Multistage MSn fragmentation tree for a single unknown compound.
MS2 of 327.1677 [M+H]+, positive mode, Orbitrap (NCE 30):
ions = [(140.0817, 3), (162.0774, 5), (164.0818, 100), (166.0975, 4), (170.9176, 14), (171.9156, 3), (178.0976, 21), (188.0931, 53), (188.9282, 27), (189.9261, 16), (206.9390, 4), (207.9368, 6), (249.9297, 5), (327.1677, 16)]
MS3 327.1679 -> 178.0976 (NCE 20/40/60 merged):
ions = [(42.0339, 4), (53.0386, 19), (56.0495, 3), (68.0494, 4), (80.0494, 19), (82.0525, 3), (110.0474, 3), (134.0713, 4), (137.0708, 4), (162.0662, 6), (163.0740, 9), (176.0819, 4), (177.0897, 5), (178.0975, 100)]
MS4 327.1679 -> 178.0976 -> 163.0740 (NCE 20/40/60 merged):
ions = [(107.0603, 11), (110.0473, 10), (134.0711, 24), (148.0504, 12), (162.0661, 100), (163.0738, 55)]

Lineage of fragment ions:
C15H19N8O+ -(C6H7N5)-> C9H12N3O+ -(CH3)-> C8H9N3O+
1. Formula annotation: C15H18N8O
2. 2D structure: Cc1nnc2ccc(N3CC(N(C)c4nccn(C)c4=O)C3)nn12
